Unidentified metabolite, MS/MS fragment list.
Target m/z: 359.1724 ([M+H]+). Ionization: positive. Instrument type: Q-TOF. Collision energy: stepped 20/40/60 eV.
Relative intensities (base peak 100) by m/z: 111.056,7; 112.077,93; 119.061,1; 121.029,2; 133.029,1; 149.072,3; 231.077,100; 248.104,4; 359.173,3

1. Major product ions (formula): 231.077 C12H11N2O3+, 112.077 C6H10NO+, 111.056 C5H7N2O+
2. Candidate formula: C18H22N4O4
3. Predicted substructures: amide, lactam, benzene ring
4. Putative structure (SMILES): C1CN(C)C(=O)CC1NC(=O)c1ccc(OCc2noc(CC)n2)cc1
